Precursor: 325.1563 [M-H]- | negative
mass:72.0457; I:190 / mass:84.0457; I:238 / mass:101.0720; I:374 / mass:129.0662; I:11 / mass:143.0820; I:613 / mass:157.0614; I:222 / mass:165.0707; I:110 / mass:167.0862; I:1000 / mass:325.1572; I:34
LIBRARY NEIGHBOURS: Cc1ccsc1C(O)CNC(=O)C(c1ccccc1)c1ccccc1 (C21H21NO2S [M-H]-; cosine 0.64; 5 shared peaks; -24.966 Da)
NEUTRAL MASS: 326.1630
FORMULA: C19H22N2O3
SMILES: CNC(=O)CCNC(=O)COC(c1ccccc1)c1ccccc1
INSTRUMENT: Bruker timsTOF Pro 2
COLLISION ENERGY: 20/40/60 eV combined
CCS: 184.4
